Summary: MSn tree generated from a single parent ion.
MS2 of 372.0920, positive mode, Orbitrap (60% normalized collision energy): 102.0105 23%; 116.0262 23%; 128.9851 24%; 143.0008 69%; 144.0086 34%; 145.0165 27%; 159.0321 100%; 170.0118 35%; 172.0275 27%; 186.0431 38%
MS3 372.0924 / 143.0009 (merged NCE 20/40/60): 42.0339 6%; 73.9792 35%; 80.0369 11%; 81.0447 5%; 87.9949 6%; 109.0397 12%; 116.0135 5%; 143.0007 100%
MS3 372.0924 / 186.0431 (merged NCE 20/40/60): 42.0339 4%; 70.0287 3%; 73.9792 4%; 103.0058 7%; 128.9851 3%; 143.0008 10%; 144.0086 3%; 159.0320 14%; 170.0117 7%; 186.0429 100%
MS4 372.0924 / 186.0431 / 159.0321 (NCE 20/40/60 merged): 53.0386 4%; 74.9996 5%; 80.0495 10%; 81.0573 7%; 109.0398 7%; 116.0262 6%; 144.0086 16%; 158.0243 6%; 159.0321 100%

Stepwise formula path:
C16H17ClF2N3O3+, minus C11H13F2NO2 gives C5H4ClN2O+
C16H17ClF2N3O3+, minus C9H8F2O2 gives C7H9ClN3O+, minus CHN gives C6H8ClN2O+
Ionized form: [M+H]+. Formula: C16H16ClF2N3O3. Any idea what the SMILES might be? COc1ncc(Cl)c(N2CCOC(c3ccc(OC(F)F)cc3)C2)n1.
